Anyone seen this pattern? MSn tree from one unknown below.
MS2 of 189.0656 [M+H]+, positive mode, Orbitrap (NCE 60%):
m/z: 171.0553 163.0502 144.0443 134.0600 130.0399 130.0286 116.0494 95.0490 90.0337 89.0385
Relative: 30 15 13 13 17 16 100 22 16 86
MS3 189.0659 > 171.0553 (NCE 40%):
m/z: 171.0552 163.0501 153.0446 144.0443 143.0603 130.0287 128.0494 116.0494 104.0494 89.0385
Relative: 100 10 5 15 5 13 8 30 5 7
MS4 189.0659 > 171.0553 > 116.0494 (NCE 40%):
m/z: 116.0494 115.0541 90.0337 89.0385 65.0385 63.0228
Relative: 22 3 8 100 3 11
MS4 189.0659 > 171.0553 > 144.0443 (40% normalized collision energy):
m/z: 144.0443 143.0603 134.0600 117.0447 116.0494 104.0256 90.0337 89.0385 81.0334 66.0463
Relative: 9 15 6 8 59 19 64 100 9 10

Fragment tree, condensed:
C10H9N2O2+ -(H2O)-> C10H7N2O+ -(C2HNO)-> C8H6N+
C10H9N2O2+ -(H2O)-> C10H7N2O+ -(CHN)-> C9H6NO+
Formula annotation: C10H8N2O2. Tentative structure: c1ccc(-n2cccn2)c(C(=O)O)c1. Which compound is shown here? 2-(1H-pyrazol-1-yl)benzoic acid.
